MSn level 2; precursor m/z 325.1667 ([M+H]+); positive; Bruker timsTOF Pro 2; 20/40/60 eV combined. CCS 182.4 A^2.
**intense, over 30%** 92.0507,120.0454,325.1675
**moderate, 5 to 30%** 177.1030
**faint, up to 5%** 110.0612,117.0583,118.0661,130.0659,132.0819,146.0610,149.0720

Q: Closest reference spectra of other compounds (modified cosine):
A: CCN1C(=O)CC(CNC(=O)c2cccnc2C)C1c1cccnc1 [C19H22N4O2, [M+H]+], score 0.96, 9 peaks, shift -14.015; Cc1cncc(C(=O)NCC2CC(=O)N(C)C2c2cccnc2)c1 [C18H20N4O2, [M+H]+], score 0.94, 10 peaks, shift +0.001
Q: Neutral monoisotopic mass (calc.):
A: 324.1586
Q: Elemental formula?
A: C18H20N4O2
Q: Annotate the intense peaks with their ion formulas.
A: 177.1030 C10H13N2O+, 120.0454 C7H6NO+, 92.0507 C6H6N+
Q: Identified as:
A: 2-methyl-N-{[(2R,3S)-1-methyl-5-oxo-2-(pyridin-3-yl)pyrrolidin-3-yl]methyl}pyridine-3-carboxamide
Q: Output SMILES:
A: Cc1ncccc1C(=O)NCC1CC(=O)N(C)C1c1cccnc1
